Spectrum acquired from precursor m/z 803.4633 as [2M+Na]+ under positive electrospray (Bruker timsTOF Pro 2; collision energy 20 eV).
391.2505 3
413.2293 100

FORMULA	C19H30N6O3
